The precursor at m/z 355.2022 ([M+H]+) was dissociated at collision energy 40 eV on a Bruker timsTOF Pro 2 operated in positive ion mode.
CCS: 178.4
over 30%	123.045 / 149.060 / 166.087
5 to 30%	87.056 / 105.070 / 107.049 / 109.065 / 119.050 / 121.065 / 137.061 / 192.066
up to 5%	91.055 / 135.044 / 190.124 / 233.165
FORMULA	C21H26N2O3
SMILES	Cc1ccccc1C(C)(C)CNC(=O)N1CCOc2cc(O)ccc2C1
